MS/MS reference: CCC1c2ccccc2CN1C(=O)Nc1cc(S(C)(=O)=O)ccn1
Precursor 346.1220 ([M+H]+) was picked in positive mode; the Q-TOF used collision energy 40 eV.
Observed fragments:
+++ > 30 %: 131.086
++ 5–30 %: 91.055,116.063,129.071,137.036,199.018
+ ≤ 5 %: 148.113,173.039
CCS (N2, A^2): 187.2
